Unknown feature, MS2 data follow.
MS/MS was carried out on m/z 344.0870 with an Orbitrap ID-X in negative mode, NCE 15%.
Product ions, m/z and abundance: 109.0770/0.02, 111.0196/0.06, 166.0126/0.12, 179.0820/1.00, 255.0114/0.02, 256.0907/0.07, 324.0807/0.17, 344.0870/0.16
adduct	[M-H]-
formula	C17H16FN3O2S
smiles	N#Cc1ccc(F)c(CSc2nc(O)cc(=O)n2C2CCCC2)c1
